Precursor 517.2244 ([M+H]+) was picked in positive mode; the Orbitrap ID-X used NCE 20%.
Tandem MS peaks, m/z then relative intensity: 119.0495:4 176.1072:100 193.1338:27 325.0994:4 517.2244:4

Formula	C31H33ClN2O3
Fragments	325.0994 C20H18ClO2+, 193.1338 C11H17N2O+, 176.1072 C11H14NO+
Class	Homoisoflavonoids / Homoisoflavones
Smiles	c1(C(C(C)C)N(CCCN)C(=O)c2ccc(C)cc2)oc2cc(Cl)ccc2c(=O)c1Cc1ccccc1
